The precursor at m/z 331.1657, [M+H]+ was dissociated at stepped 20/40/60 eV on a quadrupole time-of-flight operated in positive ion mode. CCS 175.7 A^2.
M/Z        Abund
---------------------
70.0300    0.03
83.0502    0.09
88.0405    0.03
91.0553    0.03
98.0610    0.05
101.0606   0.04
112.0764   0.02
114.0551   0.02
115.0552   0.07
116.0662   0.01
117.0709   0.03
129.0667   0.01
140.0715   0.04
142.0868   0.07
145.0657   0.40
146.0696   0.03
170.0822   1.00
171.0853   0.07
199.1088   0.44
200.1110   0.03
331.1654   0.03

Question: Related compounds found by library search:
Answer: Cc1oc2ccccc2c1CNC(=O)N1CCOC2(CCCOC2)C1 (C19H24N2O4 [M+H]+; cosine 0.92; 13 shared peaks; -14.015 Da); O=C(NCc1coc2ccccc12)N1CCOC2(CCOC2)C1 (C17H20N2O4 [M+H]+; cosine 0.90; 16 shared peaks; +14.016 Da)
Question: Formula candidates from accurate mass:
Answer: C18H22N2O4 (+1.4 ppm), C12H28Cl2N4O2 (-1.5 ppm), C21H21F3 (-3.4 ppm), C8H21ClF2N10 (-7.0 ppm); 47 CHNOPSFCl formulas within 10 ppm
Question: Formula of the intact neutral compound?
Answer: C18H22N2O4
Question: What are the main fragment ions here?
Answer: 199.1088 C9H15N2O3+, 170.0822 C8H12NO3+, 145.0657 C10H9O+, 142.0868 C7H12NO2+, 115.0552 C9H7+, 101.0606 C5H9O2+, 98.0610 C5H8NO+, 83.0502 C5H7O+
Question: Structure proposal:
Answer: Cc1oc2ccccc2c1CNC(=O)N1CCOC2(CCOC2)C1
